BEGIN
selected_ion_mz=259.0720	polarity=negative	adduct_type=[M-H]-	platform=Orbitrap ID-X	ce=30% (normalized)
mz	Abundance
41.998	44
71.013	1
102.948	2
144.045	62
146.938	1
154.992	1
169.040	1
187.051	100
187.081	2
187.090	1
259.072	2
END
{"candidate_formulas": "C11H14F2N2OS (-0.8 ppm), C9H16F3O3P (+1.4 ppm), C13H12N2O4 (-1.7 ppm), C13H18ClFS (-3.5 ppm), C6H18ClN4O3P (-4.7 ppm); 10 CHNOPSFCl formulas within 5 ppm", "formula": "C13H12N2O4", "precursor_ion": "C13H11N2O4-", "smiles": "O=C(O)CCNC(=O)c1cc2ccccc2c(=O)[nH]1"}
